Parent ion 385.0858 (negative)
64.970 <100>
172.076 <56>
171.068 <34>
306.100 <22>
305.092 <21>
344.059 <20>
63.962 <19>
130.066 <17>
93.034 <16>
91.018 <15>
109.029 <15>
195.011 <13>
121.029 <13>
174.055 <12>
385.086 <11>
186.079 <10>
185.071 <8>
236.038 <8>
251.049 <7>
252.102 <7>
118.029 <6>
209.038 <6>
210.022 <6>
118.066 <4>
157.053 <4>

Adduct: [M-H]-
Candidate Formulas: C16H22ClF3O3S (+0.1 ppm), C19H18N2O5S (-1.5 ppm), C19H16ClFN4O2 (-3.9 ppm); 91 CHNOPSFCl formulas within 5 ppm
Formula: C19H18N2O5S
Rdbe: 12
Groups: sulfonamide; benzene ring
Name: N-[(2H-1,3-BENZODIOXOL-5-YL)METHYL]-4-(3,5-DIMETHYL-1,2-OXAZOL-4-YL)BENZENE-1-SULFONAMIDE
Smiles: Cc1noc(C)c1-c1ccc(S(=O)(=O)NCc2ccc3c(c2)OCO3)cc1
Instrument: Orbitrap ID-X
Collision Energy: NCE 45%
